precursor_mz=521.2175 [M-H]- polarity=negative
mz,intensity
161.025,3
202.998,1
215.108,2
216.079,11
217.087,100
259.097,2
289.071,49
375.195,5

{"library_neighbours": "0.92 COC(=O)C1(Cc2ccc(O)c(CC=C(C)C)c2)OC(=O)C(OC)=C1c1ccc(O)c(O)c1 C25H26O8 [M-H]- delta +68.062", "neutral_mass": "522.2254", "candidate_formulas": "C30H34O8 (-1.1 ppm), C15H38N8O8S2 (-1.2 ppm), C21H33F3N6O4S (+2.2 ppm); 173 CHNOPSFCl formulas within 5 ppm", "formula": "C30H34O8", "fragments": "289.071 C15H13O6-; 217.087 C13H13O3-; 216.079 C13H12O3-", "instrument": "Orbitrap ID-X", "collision_energy": "60% (normalized)"}
